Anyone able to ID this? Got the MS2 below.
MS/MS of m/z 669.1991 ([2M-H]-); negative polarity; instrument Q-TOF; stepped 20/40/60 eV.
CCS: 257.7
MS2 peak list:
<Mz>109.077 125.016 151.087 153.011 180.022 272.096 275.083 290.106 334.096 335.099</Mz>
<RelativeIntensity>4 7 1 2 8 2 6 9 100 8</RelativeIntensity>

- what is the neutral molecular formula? C16H18ClN3O3
- Putative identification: 2-{N-[(4-chlorophenyl)methyl]-1-(3-ethyl-1-methyl-1H-pyrazol-5-yl)formamido}acetic acid
- SMILES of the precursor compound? c1(CN(CC(=O)O)C(=O)c2cc(CC)nn2C)ccc(Cl)cc1
